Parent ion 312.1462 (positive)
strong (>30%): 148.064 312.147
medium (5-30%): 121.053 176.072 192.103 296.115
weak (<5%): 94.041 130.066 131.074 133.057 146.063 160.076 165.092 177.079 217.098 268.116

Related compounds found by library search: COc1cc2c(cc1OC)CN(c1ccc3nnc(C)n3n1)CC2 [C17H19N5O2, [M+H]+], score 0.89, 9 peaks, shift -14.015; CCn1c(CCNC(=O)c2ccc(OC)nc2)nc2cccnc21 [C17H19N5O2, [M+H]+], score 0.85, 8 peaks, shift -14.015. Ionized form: [M+H]+. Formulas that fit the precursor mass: C13H18FN5O3 (-1.4 ppm), C16H17N5O2 (+2.2 ppm), C9H22FN7S2 (+8.7 ppm); 28 CHNOPSFCl formulas within 10 ppm. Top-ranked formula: C16H17N5O2. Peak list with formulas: 296.115 C15H14N5O2+; 192.103 C11H14NO2+; 176.072 C10H10NO2+; 148.064 C6H6N5+; 121.053 C5H5N4+. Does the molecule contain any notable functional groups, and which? methoxy, benzene ring. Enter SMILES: COc1cc2c(cc1OC)CN(c1ccc3nncn3n1)CC2. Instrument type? Bruker timsTOF Pro 2. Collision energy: 20/40/60 eV combined. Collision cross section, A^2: 179.6.
